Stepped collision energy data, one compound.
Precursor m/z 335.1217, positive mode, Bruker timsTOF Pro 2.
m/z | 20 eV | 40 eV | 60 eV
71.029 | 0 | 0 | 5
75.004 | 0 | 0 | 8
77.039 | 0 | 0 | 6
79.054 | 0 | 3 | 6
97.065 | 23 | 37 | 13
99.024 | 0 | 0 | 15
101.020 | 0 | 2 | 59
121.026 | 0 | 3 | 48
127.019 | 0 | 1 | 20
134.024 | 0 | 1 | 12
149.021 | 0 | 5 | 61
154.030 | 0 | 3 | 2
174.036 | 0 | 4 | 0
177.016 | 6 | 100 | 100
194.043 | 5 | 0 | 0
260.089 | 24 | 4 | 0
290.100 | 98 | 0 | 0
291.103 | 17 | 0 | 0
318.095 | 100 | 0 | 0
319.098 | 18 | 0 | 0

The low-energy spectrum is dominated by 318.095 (C14H15F3NO4+), the high-energy spectrum by 177.016 (C7H4F3O2+).
ADDUCT	[M+H]+
FRAGMENTS	318.095 C14H15F3NO4+, 290.100 C13H15F3NO3+, 260.089 C12H13F3NO2+, 177.016 C7H4F3O2+, 149.021 C6H4F3O+, 134.024 C7H4NO2+, 121.026 C5H4F3+, 101.020 C5H3F2+
FORMULA	C14H17F3N2O4
SMILES	Cc1cc(C(=O)NCC2(C(N)=O)CCOCC2)c(C(F)(F)F)o1
